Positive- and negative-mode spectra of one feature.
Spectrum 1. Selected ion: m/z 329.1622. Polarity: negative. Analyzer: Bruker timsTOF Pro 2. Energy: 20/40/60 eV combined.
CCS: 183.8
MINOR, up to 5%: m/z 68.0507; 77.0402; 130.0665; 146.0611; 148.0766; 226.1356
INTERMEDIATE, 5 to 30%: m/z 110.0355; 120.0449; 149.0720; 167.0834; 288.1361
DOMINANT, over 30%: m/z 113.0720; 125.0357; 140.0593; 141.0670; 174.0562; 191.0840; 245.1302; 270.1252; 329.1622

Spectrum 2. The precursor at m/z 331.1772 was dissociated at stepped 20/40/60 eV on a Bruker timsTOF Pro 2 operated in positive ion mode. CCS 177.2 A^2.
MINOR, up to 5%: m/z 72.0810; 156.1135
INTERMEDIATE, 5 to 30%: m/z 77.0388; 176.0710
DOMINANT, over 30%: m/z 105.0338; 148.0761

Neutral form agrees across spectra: 330.1695 from 329.1622 as [M-H]-; 330.1699 from 331.1772 as [M+H]+.
{"formula": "C17H22N4O3", "fragments": "from the [M+H]+ precursor, 176.0710 C10H10NO2+; 148.0761 C9H10NO+; 105.0338 C7H5O+; 77.0388 C6H5+; 72.0810 C4H10N+", "smiles": "Cc1noc(C(NC(=O)C(C)NC(=O)c2ccccc2)C(C)C)n1"}
